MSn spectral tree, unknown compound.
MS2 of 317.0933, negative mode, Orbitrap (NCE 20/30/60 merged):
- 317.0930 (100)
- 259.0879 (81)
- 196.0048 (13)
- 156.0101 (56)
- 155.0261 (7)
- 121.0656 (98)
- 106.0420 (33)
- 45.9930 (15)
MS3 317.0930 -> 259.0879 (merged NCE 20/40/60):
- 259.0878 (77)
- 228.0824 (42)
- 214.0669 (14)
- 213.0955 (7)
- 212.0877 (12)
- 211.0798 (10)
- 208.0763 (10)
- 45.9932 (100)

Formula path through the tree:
C16H14FN2O4- -(C2H2O2)-> C14H12FN2O2-
Question: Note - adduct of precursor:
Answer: [M-H]-
Question: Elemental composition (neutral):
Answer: C16H15FN2O4
Question: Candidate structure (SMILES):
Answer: CCc1ccc(OCC(=O)Nc2ccc(F)c([N+](=O)[O-])c2)cc1
